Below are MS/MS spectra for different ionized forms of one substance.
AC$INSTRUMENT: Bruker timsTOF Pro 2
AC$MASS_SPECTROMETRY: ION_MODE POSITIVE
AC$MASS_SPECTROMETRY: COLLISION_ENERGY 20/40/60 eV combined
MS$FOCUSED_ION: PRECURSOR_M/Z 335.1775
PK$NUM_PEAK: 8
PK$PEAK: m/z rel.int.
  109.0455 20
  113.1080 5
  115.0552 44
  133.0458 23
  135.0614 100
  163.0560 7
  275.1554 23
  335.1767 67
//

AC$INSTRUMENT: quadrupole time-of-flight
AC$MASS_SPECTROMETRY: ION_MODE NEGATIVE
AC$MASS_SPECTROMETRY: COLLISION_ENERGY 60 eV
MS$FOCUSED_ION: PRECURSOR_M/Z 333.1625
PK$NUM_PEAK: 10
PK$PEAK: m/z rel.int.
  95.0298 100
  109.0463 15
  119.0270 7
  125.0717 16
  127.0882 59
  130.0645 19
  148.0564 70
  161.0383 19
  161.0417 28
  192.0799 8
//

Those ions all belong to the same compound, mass 334.1702 from 335.1775 as [M+H]+; 334.1698 from 333.1625 as [M-H]-.
- Molecular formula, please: C18H23FN2O3
- Annotated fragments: from the [M-H]- precursor, 161.0417 C10H6FO-, 148.0564 C9H7FN-, 127.0882 C6H11N2O-, 125.0717 C6H9N2O-, 95.0298 C6H4F-
- Can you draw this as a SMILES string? CC(CC(=O)O)N1CCN(C(=O)C2(c3cccc(F)c3)CC2)CC1
